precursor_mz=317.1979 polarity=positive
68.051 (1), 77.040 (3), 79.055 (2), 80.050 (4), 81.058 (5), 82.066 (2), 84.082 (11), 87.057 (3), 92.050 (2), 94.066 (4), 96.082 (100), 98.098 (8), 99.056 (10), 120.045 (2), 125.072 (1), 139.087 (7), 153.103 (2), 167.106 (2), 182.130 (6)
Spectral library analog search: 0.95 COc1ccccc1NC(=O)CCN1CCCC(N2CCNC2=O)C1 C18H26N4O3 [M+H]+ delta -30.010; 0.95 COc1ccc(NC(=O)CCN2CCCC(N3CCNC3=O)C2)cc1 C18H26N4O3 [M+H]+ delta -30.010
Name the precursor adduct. [M+H]+
Composition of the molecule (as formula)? C17H24N4O2
Inferred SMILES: O=C(CCN1CCCC(N2CCNC2=O)C1)Nc1ccccc1
MS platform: Bruker timsTOF Pro 2
Collision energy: 60 eV
Collision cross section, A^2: 175.4
